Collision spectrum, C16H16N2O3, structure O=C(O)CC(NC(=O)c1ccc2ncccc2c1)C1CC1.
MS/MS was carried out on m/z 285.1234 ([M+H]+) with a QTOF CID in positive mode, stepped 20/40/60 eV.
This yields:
strong (>30%): 129.058 173.072 285.124
medium (5-30%): 128.050 130.066 155.061 225.103
weak (<5%): 103.055
